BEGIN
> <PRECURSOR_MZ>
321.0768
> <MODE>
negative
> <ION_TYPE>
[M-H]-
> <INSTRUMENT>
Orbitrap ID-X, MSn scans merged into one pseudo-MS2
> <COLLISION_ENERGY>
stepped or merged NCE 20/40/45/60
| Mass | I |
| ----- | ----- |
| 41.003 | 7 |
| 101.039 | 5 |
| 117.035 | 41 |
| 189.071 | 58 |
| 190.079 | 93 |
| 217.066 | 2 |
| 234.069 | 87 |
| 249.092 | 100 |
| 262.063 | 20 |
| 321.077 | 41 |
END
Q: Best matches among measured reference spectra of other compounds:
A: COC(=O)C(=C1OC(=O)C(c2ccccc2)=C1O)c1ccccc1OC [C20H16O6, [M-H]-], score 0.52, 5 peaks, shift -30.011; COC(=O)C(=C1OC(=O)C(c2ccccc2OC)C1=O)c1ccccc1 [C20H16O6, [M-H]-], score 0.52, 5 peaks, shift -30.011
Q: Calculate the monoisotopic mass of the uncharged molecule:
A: 322.0841
Q: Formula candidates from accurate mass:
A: C19H14O5 (-0.1 ppm), C10H16F2N6S2 (-1.6 ppm), C12H19F5S2 (-2.4 ppm); 41 CHNOPSFCl formulas within 5 ppm
Q: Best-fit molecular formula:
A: C19H14O5
Q: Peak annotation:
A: 249.092 C17H13O2-, 234.069 C16H10O2-, 190.079 C15H10-
Q: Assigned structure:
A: COC(=O)C(=C1OC(=O)C(c2ccccc2)=C1O)c1ccccc1
Q: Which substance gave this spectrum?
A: vulpinic acid
